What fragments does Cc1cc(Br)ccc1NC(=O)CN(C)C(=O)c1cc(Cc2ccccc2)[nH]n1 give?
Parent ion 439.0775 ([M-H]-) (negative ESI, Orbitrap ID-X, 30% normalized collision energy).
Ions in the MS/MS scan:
abundant [>30%] at m/z 254.0931 [C14H12N3O2-].
less abundant [5-30%] at m/z 78.9185 [Br-] 183.9763 [C7H7BrN-] 239.0697 [C13H9N3O2-].
